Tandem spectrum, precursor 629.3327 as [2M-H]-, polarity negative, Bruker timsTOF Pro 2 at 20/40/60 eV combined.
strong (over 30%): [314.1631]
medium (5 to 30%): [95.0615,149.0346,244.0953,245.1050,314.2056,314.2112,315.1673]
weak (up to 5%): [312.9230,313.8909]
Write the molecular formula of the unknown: C16H21N5O2. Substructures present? amide, secondary amine, pyridine, pyrrolidine, pyrazole. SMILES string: Cc1n[nH]c(C(=O)NCc2cc(OC3CCNC3)ccn2)c1C.
